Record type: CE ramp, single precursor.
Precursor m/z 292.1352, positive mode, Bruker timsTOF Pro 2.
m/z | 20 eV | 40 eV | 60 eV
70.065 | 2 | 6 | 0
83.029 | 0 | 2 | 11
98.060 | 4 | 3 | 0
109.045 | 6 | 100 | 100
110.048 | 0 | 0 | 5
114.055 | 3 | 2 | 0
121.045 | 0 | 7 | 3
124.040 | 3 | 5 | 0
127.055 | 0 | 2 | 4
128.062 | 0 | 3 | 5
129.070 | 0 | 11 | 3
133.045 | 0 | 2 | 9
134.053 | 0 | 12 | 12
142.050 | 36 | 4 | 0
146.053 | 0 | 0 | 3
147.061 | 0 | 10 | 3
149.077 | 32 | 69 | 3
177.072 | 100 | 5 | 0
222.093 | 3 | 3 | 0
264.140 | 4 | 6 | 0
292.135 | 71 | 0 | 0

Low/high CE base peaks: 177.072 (C11H10FO+) / 109.045 (C7H6F+).
State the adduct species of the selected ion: [M+H]+
Can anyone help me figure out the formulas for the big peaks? 177.072 C11H10FO+; 149.077 C10H10F+; 142.050 C6H8NO3+; 134.053 C9H7F+; 129.070 C10H9+; 109.045 C7H6F+
Assigned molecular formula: C16H18FNO3
What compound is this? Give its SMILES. O=C(O)C1CCN(C(=O)C2(Cc3ccccc3F)CC2)C1
Give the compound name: 1-{1-[(2-fluorophenyl)methyl]cyclopropanecarbonyl}pyrrolidine-3-carboxylic acid
